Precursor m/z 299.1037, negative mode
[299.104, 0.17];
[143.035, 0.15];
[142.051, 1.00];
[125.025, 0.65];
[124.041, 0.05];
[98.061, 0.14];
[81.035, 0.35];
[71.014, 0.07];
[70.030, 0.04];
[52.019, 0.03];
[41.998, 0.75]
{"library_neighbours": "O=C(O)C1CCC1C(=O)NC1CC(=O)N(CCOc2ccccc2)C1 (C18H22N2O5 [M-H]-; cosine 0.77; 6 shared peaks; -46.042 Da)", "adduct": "[M-H]-", "formula": "C16H16N2O4", "groups": "carboxylic acid, amide, benzene ring, pyridine", "smiles": "O=C(O)C1CCC1C(=O)NCc1c[nH]c(=O)c2ccccc12", "instrument": "Orbitrap ID-X, MSn scans merged into one pseudo-MS2", "collision_energy": "stepped or merged NCE 15/20/40/60"}
